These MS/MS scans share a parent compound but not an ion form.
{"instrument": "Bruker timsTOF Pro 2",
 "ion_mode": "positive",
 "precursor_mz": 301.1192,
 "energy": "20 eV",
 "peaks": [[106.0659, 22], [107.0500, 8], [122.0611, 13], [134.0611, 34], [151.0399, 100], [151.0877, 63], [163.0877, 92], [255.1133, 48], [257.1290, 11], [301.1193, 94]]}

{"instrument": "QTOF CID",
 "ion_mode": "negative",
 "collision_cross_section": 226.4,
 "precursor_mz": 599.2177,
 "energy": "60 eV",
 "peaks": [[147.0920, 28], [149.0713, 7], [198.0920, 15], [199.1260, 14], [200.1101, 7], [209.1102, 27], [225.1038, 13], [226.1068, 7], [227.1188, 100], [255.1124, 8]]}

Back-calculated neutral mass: 300.1119 from 301.1192 as [M+H]+; 300.1125 from 599.2177 as [2M-H]-.
Formula: C16H16N2O4
Fragments: from the [M+H]+ precursor, 255.1133 C15H15N2O2+, 163.0877 C9H11N2O+, 151.0877 C8H11N2O+, 151.0399 C8H7O3+, 134.0611 C8H8NO+
Smiles: Cc1cnc(C(=O)N2CCc3occc3C2C(=O)O)cc1C
